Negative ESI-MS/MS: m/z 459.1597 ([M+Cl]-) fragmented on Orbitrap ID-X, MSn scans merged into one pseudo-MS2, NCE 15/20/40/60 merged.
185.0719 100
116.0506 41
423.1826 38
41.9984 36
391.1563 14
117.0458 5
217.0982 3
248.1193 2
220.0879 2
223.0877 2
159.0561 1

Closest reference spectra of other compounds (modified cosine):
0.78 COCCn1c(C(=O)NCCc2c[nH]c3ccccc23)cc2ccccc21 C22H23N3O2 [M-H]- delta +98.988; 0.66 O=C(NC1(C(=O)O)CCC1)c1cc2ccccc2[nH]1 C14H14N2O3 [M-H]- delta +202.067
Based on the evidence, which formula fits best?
C26H24N4O2
Formula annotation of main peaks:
423.1826 C26H23N4O2-, 185.0719 C11H9N2O-, 116.0506 C8H6N-
Which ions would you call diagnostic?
41.9984 = cyanate
Candidate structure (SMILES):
COCCn1c(C(=O)NC(c2ccccc2)c2nc3ccccc3[nH]2)cc2ccccc21
